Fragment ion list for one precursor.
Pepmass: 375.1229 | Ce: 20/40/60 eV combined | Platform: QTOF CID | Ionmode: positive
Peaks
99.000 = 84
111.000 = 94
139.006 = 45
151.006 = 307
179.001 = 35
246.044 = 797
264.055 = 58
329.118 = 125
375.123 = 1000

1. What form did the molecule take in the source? [M+H]+
2. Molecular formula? C18H19ClN4O3
3. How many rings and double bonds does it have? 11
4. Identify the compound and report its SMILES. Clc1ccccc1-n1nc(C(=O)N2CCC(C)(C(=O)O)C2)nc1C1CC1
